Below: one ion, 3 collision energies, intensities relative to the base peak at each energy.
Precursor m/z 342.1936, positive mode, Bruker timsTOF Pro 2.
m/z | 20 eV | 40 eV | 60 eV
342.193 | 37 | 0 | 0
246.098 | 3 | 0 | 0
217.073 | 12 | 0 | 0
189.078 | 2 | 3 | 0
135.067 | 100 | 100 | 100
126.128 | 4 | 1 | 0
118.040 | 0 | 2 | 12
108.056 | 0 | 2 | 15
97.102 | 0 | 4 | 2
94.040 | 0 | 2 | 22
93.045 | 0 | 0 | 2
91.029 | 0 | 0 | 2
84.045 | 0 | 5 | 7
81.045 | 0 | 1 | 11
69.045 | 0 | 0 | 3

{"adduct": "[M+H]+", "fragments": "217.073 C10H9N4O2+; 135.067 C6H7N4+; 118.040 C6H4N3+; 81.045 C4H5N2+", "formula": "C18H23N5O2", "smiles": "O=C(Nc1ccnc2ccnn12)C1CC(=O)N(C2CCCCCC2)C1"}
